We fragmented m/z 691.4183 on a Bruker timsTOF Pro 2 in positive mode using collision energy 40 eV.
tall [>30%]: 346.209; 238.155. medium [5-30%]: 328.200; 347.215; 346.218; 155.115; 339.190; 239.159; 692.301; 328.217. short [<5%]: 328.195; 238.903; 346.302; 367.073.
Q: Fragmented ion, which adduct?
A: [2M+H]+
Q: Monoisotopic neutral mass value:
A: 345.2052
Q: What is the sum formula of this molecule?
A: C19H27N3O3
Q: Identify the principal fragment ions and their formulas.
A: 328.200 C19H26N3O2+, 238.155 C12H20N3O2+
Q: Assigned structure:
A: Cc1cccc(OC(C)CNC(=O)NC(C)Cc2c(C)noc2C)c1
Q: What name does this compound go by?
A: 3-[1-(3,5-dimethyl-1,2-oxazol-4-yl)propan-2-yl]-1-[2-(3-methylphenoxy)propyl]urea
